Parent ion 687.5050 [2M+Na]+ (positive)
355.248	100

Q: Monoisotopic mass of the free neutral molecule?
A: 332.2576
Q: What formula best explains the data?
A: C19H32N4O
Q: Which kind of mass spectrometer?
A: Bruker timsTOF Pro 2
Q: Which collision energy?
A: 60 eV
Q: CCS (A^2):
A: 257.4
